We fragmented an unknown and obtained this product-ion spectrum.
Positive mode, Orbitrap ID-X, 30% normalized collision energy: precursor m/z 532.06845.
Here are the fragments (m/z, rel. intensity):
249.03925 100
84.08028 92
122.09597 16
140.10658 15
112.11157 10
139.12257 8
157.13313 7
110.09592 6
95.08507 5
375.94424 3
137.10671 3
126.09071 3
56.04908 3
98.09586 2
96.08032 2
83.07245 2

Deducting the [M+H]+ adduct from the precursor gives 532.06845 - 1.0073 = 531.0612 Da.
The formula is C21H21F3IN3O2 (-3.6 ppm, RDBE 11).
Top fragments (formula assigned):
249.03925 C13H6F3NO+, loss of C8H16IN2O
140.10658 C8H14NO+, loss of C13H8F3IN2O
122.09597 C8H12N+, loss of C13H10F3IN2O2
112.11157 C7H14N+, loss of C14H8F3IN2O2
84.08028 C5H10N+, loss of C16H12F3IN2O2; tetrahydropyridinium (piperidine type)
The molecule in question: Cobimetinib (C21H21F3IN3O2), SMILES c1cc(F)c(F)c(Nc2ccc(I)cc2F)c1C(=O)N1CC(O)(C2CCCCN2)C1.
